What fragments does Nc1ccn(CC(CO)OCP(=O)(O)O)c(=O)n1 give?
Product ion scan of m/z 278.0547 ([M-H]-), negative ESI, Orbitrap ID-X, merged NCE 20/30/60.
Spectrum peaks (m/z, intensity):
**TALL** 62.964 [O2P-] 80.974 [H2O3P-] 110.985 [CH4O4P-] 235.048 [C7H12N2O5P-] 278.054 [C8H13N3O6P-]
**MEDIUM** 41.998 [CNO-] 67.030 [C3H3N2-] 78.959 [O3P-] 110.035 [C4H4N3O-] 167.011 [C4H8O5P-] 217.037 [C7H10N2O4P-]
